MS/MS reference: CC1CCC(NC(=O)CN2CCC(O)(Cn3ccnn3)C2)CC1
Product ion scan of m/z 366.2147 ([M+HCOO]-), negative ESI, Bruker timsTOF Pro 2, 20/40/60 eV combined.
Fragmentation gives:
68.0261 → 110 C2H2N3-
82.0303 → 34 C4H4NO-
154.1241 → 250 C9H16NO-
237.1623 → 234 C13H21N2O2-
320.2105 → 999 C16H26N5O2-
